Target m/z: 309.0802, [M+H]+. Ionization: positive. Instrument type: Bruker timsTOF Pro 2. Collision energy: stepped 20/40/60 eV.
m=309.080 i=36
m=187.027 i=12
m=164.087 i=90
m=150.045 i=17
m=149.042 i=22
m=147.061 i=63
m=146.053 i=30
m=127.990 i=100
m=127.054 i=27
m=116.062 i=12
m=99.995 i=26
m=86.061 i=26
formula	C15H14ClFN2O2
precursor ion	C15H15ClFN2O2+
fragments	164.087 C10H11FN+, 147.061 C10H8F+, 146.053 C10H7F+, 127.990 C5H3ClNO+, 127.054 C10H7+, 116.062 C9H8+, 99.995 C4H3ClN+, 86.061 C4H8NO+
smiles	C1(O)CC(c2ccc(F)cc2)N(C(=O)c2cc(Cl)c[nH]2)C1
